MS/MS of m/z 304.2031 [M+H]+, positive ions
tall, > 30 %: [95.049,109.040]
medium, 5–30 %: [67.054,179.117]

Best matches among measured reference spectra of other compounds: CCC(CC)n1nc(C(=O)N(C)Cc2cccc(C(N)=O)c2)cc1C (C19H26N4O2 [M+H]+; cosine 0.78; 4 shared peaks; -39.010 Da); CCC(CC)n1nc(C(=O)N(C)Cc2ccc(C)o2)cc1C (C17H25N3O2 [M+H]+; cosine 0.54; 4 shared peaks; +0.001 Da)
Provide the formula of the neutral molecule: C17H25N3O2
Annotated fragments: 179.117 C10H15N2O+; 109.040 C5H5N2O+; 95.049 C6H7O+; 67.054 C5H7+
Substructures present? amide, furan, pyrazole
Give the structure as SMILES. CCC(CC)n1nc(C(=O)N(C)Cc2ccoc2C)cc1C
Instrument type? Bruker timsTOF Pro 2
Energy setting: 40 eV
Collision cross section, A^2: 256.2
